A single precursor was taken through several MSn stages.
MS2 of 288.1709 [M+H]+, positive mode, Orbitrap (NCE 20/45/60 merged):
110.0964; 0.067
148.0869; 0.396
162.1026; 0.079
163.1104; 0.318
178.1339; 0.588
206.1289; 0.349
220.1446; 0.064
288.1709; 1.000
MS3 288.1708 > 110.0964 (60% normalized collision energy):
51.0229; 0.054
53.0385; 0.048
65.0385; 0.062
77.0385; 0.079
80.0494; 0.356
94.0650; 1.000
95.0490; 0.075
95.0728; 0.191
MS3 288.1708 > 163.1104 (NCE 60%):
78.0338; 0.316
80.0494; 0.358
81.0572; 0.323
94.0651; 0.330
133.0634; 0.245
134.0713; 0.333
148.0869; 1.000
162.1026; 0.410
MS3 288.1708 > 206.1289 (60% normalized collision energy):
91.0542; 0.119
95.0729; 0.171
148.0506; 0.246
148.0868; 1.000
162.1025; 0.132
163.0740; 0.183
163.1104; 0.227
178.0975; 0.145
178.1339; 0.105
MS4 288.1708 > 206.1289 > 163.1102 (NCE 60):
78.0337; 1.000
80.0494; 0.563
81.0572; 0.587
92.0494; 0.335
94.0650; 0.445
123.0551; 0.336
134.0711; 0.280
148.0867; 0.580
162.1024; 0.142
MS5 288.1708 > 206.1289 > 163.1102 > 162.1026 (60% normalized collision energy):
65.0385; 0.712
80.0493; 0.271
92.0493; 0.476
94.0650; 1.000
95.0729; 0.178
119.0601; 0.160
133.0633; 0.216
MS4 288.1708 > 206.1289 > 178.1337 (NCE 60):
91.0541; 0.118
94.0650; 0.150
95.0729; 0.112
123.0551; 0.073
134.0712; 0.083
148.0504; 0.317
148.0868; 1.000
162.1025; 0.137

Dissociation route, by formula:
C16H22N3O2+ -(C9H10N2O2)-> C7H12N+
C16H22N3O2+ -(C7H9O2)-> C9H13N3+
C16H22N3O2+ -(C5H6O)-> C11H16N3O+ -(C2H3O)-> C9H13N3+ -(H)-> C9H12N3+
C16H22N3O2+ -(C5H6O)-> C11H16N3O+ -(CO)-> C10H16N3+
1. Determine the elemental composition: C16H21N3O2
2. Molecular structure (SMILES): CC(C)(C)c1ccnc(N2CCOC(c3ccco3)C2)n1
3. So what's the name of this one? 4-(4-tert-butylpyrimidin-2-yl)-2-(furan-2-yl)morpholine
